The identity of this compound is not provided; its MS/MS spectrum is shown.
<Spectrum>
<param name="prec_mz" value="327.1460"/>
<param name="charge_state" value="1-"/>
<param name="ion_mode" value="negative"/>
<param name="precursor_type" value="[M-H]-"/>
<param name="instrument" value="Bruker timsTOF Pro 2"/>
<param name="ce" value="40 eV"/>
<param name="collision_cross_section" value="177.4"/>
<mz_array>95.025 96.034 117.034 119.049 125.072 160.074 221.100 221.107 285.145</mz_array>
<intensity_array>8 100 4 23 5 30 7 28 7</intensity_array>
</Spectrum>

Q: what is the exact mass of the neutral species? 328.1535. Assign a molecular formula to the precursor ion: C17H19N4O3-. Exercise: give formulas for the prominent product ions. 125.072 C6H9N2O-, 119.049 C8H7O-, 117.034 C8H5O-, 96.034 C4H4N2O-, 95.025 C4H3N2O-. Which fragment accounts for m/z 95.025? C4H3N2O-. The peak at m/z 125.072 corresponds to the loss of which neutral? C11H10N2O2. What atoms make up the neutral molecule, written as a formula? C17H20N4O3. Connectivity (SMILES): COc1nn(C)cc1CNC(=O)NC(C)c1cc2ccccc2o1.
